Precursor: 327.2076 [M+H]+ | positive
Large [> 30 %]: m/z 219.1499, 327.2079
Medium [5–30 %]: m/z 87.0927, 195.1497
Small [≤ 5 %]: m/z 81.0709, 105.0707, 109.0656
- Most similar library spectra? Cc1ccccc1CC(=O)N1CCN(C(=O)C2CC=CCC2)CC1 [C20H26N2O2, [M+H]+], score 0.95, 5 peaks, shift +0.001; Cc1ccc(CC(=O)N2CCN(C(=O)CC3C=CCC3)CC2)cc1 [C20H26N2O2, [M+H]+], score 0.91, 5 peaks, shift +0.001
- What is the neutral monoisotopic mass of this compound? 326.1994
- Which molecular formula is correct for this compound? C20H26N2O2
- Fragmentation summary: 219.1499 C13H19N2O+; 195.1497 C11H19N2O+; 87.0927 C4H11N2+
- Compute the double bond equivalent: 9
- Molecular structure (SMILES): Cc1ccc(CC(=O)N2CCN(C(=O)C3CC=CCC3)CC2)cc1
- What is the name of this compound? 1-[4-(cyclohex-3-ene-1-carbonyl)piperazin-1-yl]-2-(4-methylphenyl)ethan-1-one
- Instrument: Bruker timsTOF Pro 2
- Energy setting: 20 eV
- Collision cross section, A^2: 182.1
